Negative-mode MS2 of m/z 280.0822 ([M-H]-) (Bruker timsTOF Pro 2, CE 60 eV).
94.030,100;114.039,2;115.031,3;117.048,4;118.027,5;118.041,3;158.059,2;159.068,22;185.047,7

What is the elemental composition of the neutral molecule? C14H11N5O2. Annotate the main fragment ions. 185.047 C9H5N4O-; 159.068 C8H7N4-; 94.030 C5H4NO-. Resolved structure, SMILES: O=C(Nc1cccc(-c2nnc[nH]2)c1)c1ccc(O)nc1.
